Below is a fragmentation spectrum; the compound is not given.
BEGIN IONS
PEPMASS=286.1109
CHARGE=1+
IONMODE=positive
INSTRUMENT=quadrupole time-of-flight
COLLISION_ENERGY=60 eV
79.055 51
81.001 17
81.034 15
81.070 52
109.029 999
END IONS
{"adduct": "[M+H]+", "neutral_mass": "285.1035", "fragments": "109.029 C6H5O2+; 81.070 C6H9+; 79.055 C6H7+", "formula": "C13H19NO4S", "smiles": "Cc1ccc(C(=O)NC2CCCCC2S(C)(=O)=O)o1", "name": "N-[(1R,2R)-2-methanesulfonylcyclohexyl]-5-methylfuran-2-carboxamide"}
